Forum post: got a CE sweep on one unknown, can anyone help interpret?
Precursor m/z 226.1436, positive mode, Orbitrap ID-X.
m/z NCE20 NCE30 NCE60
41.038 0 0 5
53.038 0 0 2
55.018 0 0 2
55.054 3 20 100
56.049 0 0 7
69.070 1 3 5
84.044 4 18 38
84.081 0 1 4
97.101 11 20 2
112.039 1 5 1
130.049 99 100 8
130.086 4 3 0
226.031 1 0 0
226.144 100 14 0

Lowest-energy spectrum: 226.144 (C12H20NO3+) on top. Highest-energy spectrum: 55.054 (C4H7+) on top.
Adduct: [M+H]+
Fragments: 130.049 C5H8NO3+, 97.101 C7H13+, 84.044 C4H6NO+, 55.054 C4H7+
Formula: C12H19NO3
Smiles: CC1CCC(N2CC(C(=O)O)CC2=O)CC1
